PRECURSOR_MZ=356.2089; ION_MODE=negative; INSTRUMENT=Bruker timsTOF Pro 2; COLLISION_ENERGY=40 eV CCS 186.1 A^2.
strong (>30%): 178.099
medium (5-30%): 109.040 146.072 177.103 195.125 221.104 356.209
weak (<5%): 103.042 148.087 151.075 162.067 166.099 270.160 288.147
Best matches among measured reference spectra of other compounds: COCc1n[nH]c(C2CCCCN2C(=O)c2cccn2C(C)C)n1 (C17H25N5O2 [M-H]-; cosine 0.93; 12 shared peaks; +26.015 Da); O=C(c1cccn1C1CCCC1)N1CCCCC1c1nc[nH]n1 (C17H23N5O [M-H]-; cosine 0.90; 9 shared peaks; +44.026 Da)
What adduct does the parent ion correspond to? [M-H]-
Identify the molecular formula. C19H27N5O2
Product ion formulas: 195.125 C9H15N4O-, 178.099 C9H12N3O-, 109.040 C5H5N2O-
Annotation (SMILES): COCc1n[nH]c(C2CCCCN2C(=O)c2cccn2C2CCCC2)n1
